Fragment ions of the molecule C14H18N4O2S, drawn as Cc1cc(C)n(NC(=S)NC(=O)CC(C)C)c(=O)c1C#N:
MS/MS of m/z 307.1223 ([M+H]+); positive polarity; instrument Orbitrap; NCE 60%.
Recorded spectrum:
MZ:149.070, y:100, id:C8H9N2O+
MZ:148.063, y:81, id:C8H8N2O+
MZ:57.070, y:60, id:C4H9+
MZ:120.068, y:36, id:C7H8N2+
MZ:119.060, y:22, id:C7H7N2+
MZ:131.060, y:13, id:C8H7N2+
MZ:206.038, y:11, id:C9H8N3OS+
MZ:104.049, y:10, id:C7H6N+
